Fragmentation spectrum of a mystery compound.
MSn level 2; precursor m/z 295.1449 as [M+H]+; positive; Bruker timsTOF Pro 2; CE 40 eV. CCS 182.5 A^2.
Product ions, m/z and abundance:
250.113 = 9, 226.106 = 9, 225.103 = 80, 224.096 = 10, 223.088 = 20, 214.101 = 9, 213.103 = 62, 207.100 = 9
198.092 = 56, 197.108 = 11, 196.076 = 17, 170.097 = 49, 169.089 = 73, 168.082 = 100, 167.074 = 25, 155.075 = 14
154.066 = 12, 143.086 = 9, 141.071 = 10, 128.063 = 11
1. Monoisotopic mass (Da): 294.1368
2. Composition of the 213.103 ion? C13H13N2O+
3. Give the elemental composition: C18H18N2O2
4. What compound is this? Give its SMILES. Cc1cccc(-c2cncc(C(=O)NC3C4COCC43)c2)c1
